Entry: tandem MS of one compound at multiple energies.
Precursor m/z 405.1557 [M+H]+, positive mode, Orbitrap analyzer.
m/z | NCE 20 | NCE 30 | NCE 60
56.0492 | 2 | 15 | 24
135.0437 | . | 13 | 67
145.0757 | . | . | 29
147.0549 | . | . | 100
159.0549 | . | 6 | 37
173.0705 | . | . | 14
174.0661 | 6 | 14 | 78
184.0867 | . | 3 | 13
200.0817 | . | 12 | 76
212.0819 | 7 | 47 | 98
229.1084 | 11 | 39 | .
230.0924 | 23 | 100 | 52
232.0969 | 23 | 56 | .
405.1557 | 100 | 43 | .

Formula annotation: C22H20N4O4
Predicted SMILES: O=C(CC1COc2ccccc2O1)N1CC(n2nc(-c3ccncc3)ccc2=O)C1
